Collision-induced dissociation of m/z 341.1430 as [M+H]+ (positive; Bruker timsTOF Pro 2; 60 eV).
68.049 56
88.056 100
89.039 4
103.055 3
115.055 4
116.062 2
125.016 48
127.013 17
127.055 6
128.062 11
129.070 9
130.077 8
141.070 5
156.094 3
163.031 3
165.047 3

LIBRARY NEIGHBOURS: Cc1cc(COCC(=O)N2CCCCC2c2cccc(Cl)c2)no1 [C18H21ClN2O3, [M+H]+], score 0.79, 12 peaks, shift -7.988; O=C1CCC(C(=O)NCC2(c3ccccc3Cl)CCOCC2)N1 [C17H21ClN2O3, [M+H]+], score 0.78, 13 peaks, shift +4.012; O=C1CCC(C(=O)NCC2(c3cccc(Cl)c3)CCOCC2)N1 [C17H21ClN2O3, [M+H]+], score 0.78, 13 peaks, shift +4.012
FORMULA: C17H22ClFN2O2
FRAGMENTS: 129.070 C10H9+; 128.062 C10H8+; 125.016 C7H6Cl+; 88.056 C4H7FN+; 68.049 C4H6N+
SMILES: O=C(NCC1(c2ccccc2Cl)CCOCC1)C1CC(F)CN1
NAME: (2R,4S)-N-{[4-(2-chlorophenyl)oxan-4-yl]methyl}-4-fluoropyrrolidine-2-carboxamide
